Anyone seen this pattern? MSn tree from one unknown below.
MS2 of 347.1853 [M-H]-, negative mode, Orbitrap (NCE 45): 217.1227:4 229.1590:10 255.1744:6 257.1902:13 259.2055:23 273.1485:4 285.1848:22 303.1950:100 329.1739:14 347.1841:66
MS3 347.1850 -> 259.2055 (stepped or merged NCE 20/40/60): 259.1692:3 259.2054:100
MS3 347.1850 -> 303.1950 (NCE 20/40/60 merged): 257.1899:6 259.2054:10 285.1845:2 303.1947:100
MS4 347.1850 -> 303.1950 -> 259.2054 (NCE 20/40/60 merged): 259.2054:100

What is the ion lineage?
C20H27O5- -(C2O4)-> C18H27O-
C20H27O5- -(CO2)-> C19H27O3- -(CO2)-> C18H27O-
MolecularFormula: C20H28O5. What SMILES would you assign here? C=C1CC23CC1CCC2C1(C)CCC(O)C(C)(C(=O)O)C1C3C(=O)O. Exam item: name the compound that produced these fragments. Gibberellin A14. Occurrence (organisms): Gibberella fujikuroi, Fusarium fujikuroi.
